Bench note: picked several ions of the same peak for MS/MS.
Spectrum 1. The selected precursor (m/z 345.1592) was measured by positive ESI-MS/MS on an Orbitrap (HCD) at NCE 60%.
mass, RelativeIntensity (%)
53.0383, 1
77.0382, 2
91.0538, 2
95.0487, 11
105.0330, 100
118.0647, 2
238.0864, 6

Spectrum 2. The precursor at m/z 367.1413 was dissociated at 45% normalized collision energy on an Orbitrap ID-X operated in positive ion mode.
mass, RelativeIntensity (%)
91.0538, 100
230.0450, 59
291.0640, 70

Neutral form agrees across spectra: 344.1519 from 345.1592 as [M+H]+, 344.1521 from 367.1413 as [M+Na]+.
- Suggest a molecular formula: C22H20N2O2
- Peak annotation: from the [M+H]+ precursor, 238.0864 C15H12NO2+, 105.0330 C7H5O+
- Elucidated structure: CN(C(=O)c1ccccc1)c1ccccc1C(=O)NCc1ccccc1
- What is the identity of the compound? 2-[benzoyl(methyl)amino]-N-benzylbenzamide
